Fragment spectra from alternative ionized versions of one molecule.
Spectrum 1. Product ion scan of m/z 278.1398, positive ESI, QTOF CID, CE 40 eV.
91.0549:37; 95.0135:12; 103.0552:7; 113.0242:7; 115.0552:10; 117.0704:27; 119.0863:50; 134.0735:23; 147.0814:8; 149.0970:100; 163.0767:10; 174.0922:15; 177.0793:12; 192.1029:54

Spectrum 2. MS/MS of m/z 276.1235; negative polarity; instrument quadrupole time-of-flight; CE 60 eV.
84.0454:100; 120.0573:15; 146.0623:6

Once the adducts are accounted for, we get 277.1325 from 278.1398 as [M+H]+, 277.1308 from 276.1235 as [M-H]-.
FORMULA	C15H19NO4
FRAGMENTS	from the [M-H]- precursor, 146.0623 C9H8NO-; 120.0573 C8H8O-; 84.0454 C4H6NO-
NAME	1-{[2-(3-methoxy-4-methylphenyl)ethyl]carbamoyl}cyclopropane-1-carboxylic acid
SMILES	COc1cc(CCNC(=O)C2(C(=O)O)CC2)ccc1C
